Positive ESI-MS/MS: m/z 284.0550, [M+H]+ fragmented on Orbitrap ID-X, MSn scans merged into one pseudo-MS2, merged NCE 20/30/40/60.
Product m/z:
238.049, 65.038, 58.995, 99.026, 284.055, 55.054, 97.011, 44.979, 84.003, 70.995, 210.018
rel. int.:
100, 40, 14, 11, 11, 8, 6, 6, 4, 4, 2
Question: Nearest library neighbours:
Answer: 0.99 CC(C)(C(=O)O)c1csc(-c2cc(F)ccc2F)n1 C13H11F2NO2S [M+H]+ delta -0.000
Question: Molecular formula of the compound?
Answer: C13H11F2NO2S
Question: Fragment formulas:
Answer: 238.049 C12H10F2NS+, 55.054 C4H7+
Question: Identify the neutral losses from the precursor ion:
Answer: CH2O2 (formic acid (or H2O + CO)) to 238.049
Question: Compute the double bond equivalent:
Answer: 8
Question: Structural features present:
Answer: carboxylic acid, benzene ring, thiazole, aryl fluoride
Question: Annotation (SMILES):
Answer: c1(-c2nc(C(C)(C)C(=O)O)cs2)c(F)cccc1F
